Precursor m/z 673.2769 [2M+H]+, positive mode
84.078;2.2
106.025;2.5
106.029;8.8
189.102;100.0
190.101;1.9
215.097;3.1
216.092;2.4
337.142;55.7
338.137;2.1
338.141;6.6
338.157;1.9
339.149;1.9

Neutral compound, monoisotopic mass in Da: 336.1335. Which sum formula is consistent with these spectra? C17H16N6O2. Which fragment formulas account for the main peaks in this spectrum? 337.142 C17H17N6O2+, 189.102 C11H13N2O+, 106.029 C6H4NO+. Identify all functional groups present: amide; pyridine; piperidine; pyrimidine. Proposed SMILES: O=C(c1cccnc1)N1CCCCC1c1nc(-c2ncccn2)no1. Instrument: Bruker timsTOF Pro 2. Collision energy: 40 eV. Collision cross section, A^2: 238.9.
